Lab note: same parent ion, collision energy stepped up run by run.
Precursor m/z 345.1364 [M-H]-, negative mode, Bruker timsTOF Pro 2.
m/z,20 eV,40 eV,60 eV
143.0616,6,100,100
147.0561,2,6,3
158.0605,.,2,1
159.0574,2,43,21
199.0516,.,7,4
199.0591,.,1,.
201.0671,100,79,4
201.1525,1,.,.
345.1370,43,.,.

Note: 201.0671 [C11H9N2O2-] is the top peak at low CE, replaced by 143.0616 [C9H7N2-] once the energy is high.
FRAGMENTS	201.0671 C11H9N2O2-, 159.0574 C9H7N2O-, 143.0616 C9H7N2-
FORMULA	C20H18N4O2
SMILES	Cc1[nH]c(=O)c(C#N)c(C)c1CCC(=O)Nc1cccc2cccnc12
